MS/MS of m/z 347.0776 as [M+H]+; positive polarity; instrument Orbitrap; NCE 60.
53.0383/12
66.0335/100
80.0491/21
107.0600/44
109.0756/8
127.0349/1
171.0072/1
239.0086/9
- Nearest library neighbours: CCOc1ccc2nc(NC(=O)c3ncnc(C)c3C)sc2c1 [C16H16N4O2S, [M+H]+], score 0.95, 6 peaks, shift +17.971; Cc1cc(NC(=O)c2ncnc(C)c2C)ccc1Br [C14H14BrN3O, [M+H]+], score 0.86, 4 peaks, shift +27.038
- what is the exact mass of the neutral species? 346.0700
- what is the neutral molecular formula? C16H12F2N4OS
- Which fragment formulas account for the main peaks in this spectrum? 239.0086 C10H5F2N2OS+; 109.0756 C6H9N2+; 107.0600 C6H7N2+
- Predicted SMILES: c1(C(=O)Nc2nc(-c3ccc(F)cc3F)cs2)ncnc(C)c1C
